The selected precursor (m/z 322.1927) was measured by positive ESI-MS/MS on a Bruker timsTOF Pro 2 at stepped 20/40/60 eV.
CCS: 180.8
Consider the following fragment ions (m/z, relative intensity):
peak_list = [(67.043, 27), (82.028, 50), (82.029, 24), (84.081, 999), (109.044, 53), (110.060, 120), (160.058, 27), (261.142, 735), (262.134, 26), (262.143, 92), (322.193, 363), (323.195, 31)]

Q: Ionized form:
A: [M+H]+
Q: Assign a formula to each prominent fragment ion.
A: 110.060 C6H8NO+, 109.044 C7H6F+, 84.081 C5H10N+
Q: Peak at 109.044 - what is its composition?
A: C7H6F+
Q: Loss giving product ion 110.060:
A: C11H17FN2O
Q: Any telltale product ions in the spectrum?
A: 109.044 = fluorobenzyl
Q: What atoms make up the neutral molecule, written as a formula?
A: C17H24FN3O2
Q: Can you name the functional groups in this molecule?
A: amide, urea, benzene ring, aryl fluoride
Q: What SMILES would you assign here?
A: CC1CCCC1NC(=O)NCCNC(=O)Cc1ccc(F)cc1
Q: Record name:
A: 2-(4-fluorophenyl)-N-(2-{[(2-methylcyclopentyl)carbamoyl]amino}ethyl)acetamide
